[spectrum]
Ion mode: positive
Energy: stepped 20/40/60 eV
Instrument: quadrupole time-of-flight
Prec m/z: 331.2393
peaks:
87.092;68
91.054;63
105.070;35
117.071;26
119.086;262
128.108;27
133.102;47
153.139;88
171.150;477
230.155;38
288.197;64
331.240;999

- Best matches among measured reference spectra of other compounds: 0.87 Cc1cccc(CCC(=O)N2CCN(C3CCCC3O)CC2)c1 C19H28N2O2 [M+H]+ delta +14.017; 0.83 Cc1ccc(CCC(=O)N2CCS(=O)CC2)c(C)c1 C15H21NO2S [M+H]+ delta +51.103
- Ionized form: [M+H]+
- Monoisotopic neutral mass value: 330.2307
- Predicted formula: C20H30N2O2
- Write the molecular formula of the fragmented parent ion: C20H31N2O2+
- Structure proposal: CCc1ccc(CCC(=O)N2CCN(C3CCCC3O)CC2)cc1
